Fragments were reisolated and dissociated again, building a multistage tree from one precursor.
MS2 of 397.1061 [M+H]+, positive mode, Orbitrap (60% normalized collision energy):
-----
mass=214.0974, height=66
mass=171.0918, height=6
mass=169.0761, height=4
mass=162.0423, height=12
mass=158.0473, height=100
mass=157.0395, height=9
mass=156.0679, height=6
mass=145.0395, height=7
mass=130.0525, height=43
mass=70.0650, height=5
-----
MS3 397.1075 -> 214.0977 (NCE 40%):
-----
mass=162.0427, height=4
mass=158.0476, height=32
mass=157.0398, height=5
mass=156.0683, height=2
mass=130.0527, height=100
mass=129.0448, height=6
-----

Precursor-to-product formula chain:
C20H18ClN4O3+ -(C8H6ClNO2)-> C12H12N3O+
formula	C20H17ClN4O3
smiles	O=C(Cn1c(=O)cnc2cc(C(=O)NC3CC3)ccc21)Nc1ccc(Cl)cc1
